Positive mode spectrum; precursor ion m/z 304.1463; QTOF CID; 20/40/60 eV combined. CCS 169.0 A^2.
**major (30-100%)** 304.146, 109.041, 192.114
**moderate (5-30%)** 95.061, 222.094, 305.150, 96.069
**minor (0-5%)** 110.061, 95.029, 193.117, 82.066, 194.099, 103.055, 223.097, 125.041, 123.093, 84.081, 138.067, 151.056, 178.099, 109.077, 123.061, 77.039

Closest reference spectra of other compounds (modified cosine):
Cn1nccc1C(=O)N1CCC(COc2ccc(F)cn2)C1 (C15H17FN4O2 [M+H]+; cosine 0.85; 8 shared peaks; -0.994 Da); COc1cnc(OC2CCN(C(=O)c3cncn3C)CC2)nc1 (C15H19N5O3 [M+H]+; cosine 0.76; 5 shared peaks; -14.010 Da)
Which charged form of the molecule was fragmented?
[M+H]+
Candidate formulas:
C18H22ClNO (+0.1 ppm), C16H18FN3O2 (+2.4 ppm), C11H24F2NO4P (-6.9 ppm), C11H16F3N7 (-9.6 ppm); 27 CHNOPSFCl formulas within 10 ppm
Neutral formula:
C16H18FN3O2
Composition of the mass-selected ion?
C16H19FN3O2+
Fragment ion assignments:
222.094 C12H13FNO2+; 95.029 C6H4F+; 82.066 C5H8N+
Structure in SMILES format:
Cn1nccc1C(=O)N1CCCC1COc1ccc(F)cc1
